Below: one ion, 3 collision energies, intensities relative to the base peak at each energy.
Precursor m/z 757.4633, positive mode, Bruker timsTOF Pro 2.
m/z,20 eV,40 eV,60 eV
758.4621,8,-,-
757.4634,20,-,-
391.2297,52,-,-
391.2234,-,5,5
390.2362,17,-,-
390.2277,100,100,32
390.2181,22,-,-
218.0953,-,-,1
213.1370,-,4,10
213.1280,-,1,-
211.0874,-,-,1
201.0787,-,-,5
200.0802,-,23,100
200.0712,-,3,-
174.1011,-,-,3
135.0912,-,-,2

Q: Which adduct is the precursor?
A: [2M+Na]+
Q: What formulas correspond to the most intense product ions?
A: 200.0802 C9H11N3NaO+
Q: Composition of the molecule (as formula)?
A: C21H29N5O
Q: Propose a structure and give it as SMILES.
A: O=C(NCc1cn2c(n1)CCCC2)NCc1ccccc1N1CCCCC1
